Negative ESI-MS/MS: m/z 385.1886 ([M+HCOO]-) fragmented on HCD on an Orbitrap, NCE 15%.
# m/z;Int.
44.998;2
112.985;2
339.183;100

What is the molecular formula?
C19H24N4O2
Can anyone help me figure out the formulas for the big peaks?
339.183 C19H23N4O2-
